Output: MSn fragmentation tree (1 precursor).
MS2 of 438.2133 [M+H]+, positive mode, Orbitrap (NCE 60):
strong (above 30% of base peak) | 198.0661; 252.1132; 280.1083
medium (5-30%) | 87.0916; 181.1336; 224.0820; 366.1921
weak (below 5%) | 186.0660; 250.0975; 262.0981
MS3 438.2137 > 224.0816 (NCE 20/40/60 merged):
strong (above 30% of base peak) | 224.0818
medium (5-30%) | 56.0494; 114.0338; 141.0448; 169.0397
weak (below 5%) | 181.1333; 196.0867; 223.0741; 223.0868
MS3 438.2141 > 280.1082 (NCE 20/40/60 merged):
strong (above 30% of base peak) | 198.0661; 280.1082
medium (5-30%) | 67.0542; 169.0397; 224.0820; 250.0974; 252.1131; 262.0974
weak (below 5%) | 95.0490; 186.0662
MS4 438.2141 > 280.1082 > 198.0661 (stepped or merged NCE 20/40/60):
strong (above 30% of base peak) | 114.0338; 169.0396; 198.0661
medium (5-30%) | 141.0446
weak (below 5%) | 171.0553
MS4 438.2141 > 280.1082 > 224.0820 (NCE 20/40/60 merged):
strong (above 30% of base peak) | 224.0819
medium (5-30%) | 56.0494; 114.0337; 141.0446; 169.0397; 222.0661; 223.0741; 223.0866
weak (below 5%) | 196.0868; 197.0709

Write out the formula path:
C23H28N5O4+ -(C10H18N2O3)-> C13H10N3O+
C23H28N5O4+ -(C7H14N2O2)-> C16H14N3O2+ -(C5H6O)-> C11H8N3O+
C23H28N5O4+ -(C7H14N2O2)-> C16H14N3O2+ -(C3H4O)-> C13H10N3O+
{"formula": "C23H27N5O4", "smiles": "N1(C(=O)C2CCN(c3ncnc4c3oc3ccccc34)CC2)CCN(C(=O)OCC)CC1"}
